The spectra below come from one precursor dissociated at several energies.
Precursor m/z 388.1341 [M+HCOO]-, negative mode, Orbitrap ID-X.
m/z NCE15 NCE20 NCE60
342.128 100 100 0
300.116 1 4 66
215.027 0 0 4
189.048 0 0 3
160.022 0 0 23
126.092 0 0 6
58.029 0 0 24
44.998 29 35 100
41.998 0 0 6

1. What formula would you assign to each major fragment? 342.128 C18H20N3O2S-, 300.116 C16H18N3OS-, 58.029 C2H4NO-
2. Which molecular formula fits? C18H21N3O2S
3. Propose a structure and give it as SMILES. CC(=O)N1CCC(C(=O)NCc2ccnc(-c3cccs3)c2)CC1
